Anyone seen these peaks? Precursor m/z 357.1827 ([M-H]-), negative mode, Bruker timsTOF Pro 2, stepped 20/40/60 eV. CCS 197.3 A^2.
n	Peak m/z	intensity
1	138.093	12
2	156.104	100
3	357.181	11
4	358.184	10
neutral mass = 358.1893
candidate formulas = C20H26N2O4 (+2.0 ppm), C12H31ClN6O2S (-5.0 ppm), C15H32F2N2OS2 (-6.8 ppm), C25H26O2 (-9.2 ppm); 53 CHNOPSFCl formulas within 10 ppm
formula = C20H26N2O4
fragments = 156.104 C8H14NO2-, 138.093 C8H12NO-
rdbe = 9
smiles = O=C(O)CCC1CCCCN1C(=O)Cc1ccc(N2CCCC2=O)cc1
